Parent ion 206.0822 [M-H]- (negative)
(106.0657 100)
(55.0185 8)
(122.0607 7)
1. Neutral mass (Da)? 207.0895
2. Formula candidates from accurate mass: C11H13NO3 (-0.3 ppm), C9H15F2NS (+0.7 ppm), C6H14ClN5O (+3.8 ppm), C5H14N5O2P (+4.7 ppm)
3. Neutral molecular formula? C11H13NO3
4. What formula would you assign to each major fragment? 122.0607 C7H8NO-; 106.0657 C7H8N-; 55.0185 C3H3O-
5. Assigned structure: CCC(=O)Nc1ccc(C)cc1C(=O)O
6. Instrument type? Orbitrap ID-X
7. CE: 60% (normalized)
